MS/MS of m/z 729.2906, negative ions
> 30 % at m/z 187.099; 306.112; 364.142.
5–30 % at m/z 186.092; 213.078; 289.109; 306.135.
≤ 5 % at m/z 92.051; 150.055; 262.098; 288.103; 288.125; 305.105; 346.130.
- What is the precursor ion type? [2M-H]-
- Which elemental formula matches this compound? C19H19N5O3
- Degrees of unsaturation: 13
- Structure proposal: CCc1n[nH]c(-c2ccccc2NC(=O)c2ccc(OCC(N)=O)cc2)n1
- Name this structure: 4-(carbamoylmethoxy)-N-[2-(3-ethyl-1H-1,2,4-triazol-5-yl)phenyl]benzamide
- Instrument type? Bruker timsTOF Pro 2
- Which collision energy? 60 eV
- CCS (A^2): 256.3
